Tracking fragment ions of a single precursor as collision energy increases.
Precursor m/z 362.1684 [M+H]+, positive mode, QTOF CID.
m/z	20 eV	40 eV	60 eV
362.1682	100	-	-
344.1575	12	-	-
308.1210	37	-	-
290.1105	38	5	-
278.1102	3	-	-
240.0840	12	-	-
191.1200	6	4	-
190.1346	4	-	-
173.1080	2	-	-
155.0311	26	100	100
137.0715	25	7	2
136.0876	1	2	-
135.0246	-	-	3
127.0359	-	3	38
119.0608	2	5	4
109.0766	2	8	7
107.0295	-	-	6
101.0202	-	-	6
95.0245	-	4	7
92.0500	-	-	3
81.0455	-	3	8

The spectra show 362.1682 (C19H22F2N3O2+) as the strongest signal at low energy, with 155.0311 (C8H5F2O+) taking its place at high energy.
MS2 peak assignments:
344.1575 C19H20F2N3O+, 308.1210 C15H16F2N3O2+, 290.1105 C15H14F2N3O+, 240.0840 C12H12F2NO2+, 155.0311 C8H5F2O+, 137.0715 C7H9N2O+, 127.0359 C7H5F2+
Deduce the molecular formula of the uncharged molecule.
C19H21F2N3O2
2D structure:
Cc1ccc(F)c(C(=O)NC2CCOC2c2ccnn2CC2CC2)c1F
